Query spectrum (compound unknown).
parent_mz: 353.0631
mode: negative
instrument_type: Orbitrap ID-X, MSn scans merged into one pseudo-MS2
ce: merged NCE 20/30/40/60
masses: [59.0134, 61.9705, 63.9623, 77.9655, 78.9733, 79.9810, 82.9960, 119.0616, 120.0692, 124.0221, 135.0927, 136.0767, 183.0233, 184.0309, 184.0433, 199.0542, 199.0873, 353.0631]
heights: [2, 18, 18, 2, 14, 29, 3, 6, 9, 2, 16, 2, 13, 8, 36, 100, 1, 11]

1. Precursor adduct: [M-H]-
2. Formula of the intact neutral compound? C15H18N2O4S2
3. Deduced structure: c1(S(=O)(=O)NC(CC(=O)O)c2cccs2)cccc(N(C)C)c1
